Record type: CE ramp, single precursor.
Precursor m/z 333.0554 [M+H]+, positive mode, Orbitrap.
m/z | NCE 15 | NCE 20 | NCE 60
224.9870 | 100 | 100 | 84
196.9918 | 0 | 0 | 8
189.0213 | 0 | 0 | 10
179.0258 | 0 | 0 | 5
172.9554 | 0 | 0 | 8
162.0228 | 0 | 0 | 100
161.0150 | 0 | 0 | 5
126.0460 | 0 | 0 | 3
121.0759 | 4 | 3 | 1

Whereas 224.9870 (C11H7Cl2O+) is the most intense fragment under gentle conditions, 162.0228 (C10H7Cl+) prevails under harsh ones.
Main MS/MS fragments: 224.9870 C11H7Cl2O+; 162.0228 C10H7Cl+
Best-fit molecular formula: C17H14Cl2N2O
2D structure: Clc1cc(Cl)cc(-c2ccc(CNCc3ccccn3)o2)c1
